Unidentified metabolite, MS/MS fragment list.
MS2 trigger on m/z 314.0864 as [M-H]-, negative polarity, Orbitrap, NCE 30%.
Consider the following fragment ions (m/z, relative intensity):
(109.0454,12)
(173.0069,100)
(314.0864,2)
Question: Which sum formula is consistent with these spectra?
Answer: C14H18FNO4S
Question: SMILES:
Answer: Cc1cc(F)ccc1S(=O)(=O)N1CCC(C)CC1C(=O)O
